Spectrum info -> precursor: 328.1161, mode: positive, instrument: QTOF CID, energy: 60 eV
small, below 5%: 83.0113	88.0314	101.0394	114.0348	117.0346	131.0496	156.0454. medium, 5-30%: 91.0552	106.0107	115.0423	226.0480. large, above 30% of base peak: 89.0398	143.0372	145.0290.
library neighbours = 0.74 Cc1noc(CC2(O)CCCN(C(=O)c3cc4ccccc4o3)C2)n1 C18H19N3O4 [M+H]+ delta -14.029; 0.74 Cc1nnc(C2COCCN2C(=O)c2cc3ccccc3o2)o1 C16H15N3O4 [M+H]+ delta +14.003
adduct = [M+H]+
formula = C16H16F3NO3
fragments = 226.0480 C11H7F3NO+, 106.0107 C3H2F2NO+
smiles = O=C(c1cc2ccccc2o1)N(CC(F)(F)F)C1CCCOC1
